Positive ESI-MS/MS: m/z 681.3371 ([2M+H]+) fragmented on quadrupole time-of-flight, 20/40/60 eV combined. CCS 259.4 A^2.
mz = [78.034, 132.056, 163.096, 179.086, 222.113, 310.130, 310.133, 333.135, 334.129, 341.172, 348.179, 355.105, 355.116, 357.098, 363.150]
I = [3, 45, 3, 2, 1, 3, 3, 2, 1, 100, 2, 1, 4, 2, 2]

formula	C17H20N6O2
smiles	C(=O)(c1n[nH]c2c1CC(C)OC2C)N(C)Cc1nnc2ccccn12
